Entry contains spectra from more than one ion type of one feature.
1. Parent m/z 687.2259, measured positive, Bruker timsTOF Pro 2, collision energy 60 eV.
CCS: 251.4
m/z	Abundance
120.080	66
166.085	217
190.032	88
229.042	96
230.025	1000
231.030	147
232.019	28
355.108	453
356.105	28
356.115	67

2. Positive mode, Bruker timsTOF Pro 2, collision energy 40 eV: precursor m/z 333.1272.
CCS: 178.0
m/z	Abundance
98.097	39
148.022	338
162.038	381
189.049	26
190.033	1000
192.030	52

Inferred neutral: 332.1183 from 687.2259 as [2M+Na]+, 332.1199 from 333.1272 as [M+H]+
What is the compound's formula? C17H20N2O3S
Major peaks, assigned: from the [2M+Na]+ precursor, 355.108 C17H20N2NaO3S+; 190.032 C10H8NOS+; 166.085 C9H12NO2+; 120.080 C8H10N+
What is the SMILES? O=C(CCc1nc2ccccc2s1)NC1(C(=O)O)CCCCC1
